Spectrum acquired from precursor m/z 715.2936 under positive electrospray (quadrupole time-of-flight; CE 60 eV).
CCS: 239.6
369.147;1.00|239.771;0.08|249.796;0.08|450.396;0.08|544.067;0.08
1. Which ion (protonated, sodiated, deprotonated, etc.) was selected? [2M+Na]+
2. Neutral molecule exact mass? 346.1529
3. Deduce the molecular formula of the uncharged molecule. C18H22N2O5
